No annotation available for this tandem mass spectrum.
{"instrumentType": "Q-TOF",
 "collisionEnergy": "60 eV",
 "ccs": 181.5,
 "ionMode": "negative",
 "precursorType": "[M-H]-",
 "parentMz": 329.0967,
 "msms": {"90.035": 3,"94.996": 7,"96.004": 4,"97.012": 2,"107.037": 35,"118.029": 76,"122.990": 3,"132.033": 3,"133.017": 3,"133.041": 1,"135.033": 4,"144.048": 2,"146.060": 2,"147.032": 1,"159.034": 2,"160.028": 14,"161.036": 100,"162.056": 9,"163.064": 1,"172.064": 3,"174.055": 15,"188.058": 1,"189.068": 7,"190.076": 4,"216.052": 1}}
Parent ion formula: C17H17N2O3S-
Interpret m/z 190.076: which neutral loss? C7H7OS
State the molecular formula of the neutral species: C17H18N2O3S
Connectivity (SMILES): COc1ccc(NC(=O)Cc2cccs2)c(C(=O)NC2CC2)c1
